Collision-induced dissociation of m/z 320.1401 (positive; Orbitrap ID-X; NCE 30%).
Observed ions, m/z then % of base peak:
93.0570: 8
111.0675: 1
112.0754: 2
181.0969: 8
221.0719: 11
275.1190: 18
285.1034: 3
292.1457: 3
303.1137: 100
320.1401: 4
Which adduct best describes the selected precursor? [M+H]+
Composition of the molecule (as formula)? C16H18FN3O3
What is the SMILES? NC(=O)C1CCN(C2CC(=O)N(c3cccc(F)c3)C2=O)CC1
